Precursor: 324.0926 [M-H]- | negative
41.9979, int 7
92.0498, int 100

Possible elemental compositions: C16H15N5OS (+0.4 ppm), C12H20FNO6S (+1.0 ppm), C12H18ClF2N3O3 (-1.8 ppm), C13H13F2N5O3 (+3.8 ppm), C14H20N3O2PS (-4.6 ppm); 28 CHNOPSFCl formulas within 5 ppm
Proposed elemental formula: C16H15N5OS
Give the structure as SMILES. O=C(Cc1cccnc1)NC1CN(c2ncnc3ccsc23)C1
MS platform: Orbitrap ID-X
Energy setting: NCE 60%
